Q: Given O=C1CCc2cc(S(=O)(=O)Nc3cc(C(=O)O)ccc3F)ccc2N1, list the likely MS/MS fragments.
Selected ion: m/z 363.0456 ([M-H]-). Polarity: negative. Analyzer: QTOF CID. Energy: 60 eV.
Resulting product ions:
110.0414:100[C6H5FN-] 144.0455:61[C9H6NO-] 146.0617:42 109.0337:24 89.0277:20 145.0536:19[C9H7NO-] 208.0059:8 161.0479:7
